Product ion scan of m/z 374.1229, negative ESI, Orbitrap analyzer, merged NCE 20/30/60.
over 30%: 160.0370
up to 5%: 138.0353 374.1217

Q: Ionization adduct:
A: [M-H]-
Q: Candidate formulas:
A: C16H21N7S2 (+0.5 ppm), C20H22FNO3S (-0.7 ppm), C18H16F3N5O (-1.4 ppm); 46 CHNOPSFCl formulas within 5 ppm
Q: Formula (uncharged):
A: C18H16F3N5O
Q: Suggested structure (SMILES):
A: Cn1nc(-c2cccnc2)cc1CNC(=O)Nc1ccc(C(F)(F)F)cc1
